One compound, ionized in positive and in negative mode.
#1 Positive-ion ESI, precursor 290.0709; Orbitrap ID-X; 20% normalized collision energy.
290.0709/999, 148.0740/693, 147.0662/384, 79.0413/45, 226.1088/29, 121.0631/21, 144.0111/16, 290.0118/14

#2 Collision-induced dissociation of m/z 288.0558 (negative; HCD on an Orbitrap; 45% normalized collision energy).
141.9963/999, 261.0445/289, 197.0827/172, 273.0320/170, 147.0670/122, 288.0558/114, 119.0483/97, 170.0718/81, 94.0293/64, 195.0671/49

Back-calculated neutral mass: 289.0636 from 290.0709 as [M+H]+, 289.0631 from 288.0558 as [M-H]-.
{"formula": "C12H11N5O2S", "fragments": "from the [M-H]- precursor, 273.0320 C11H7N5O2S-, 147.0670 C7H7N4-, 141.9963 C5H4NO2S-, 119.0483 C6H5N3-", "smiles": "Cc1cnn2cc(NS(=O)(=O)c3cccnc3)cnc12"}
